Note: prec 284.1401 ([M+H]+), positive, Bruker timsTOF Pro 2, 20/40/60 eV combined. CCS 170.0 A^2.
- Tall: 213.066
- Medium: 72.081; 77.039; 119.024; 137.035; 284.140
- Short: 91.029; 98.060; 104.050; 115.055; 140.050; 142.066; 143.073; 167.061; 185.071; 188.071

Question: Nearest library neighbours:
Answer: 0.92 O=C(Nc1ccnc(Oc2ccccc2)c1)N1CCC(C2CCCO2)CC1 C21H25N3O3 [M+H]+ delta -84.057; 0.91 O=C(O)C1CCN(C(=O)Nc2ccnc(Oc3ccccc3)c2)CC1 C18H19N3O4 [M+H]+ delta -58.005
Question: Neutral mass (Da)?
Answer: 283.1321
Question: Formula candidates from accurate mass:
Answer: C16H17N3O2 (+2.6 ppm), C8H21N5O4S (+4.9 ppm), C11H17F4N3O (+7.2 ppm); 20 CHNOPSFCl formulas within 10 ppm
Question: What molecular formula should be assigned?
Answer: C16H17N3O2
Question: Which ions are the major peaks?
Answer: 213.066 C12H9N2O2+; 137.035 C6H5N2O2+; 119.024 C6H3N2O+
Question: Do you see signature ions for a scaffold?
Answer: 77.039 = phenyl
Question: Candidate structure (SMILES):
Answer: c1ccccc1Oc1cc(NC(=O)N2CCCC2)ccn1
